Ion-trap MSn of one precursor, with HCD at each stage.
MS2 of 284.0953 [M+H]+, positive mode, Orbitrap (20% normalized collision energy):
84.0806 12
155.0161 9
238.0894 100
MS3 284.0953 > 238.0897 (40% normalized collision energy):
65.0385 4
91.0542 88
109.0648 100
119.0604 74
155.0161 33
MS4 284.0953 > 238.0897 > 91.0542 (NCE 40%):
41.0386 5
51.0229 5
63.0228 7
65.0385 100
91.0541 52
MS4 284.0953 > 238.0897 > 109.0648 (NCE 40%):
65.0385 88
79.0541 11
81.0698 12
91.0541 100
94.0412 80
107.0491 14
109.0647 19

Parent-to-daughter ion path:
C13H18NO4S+ -(CH2O2)-> C12H16NO2S+ -(C5H9NO2S)-> C7H7+
What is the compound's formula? C13H17NO4S
Proposed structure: Cc1ccc(S(=O)(=O)N2CCCCC2C(=O)O)cc1
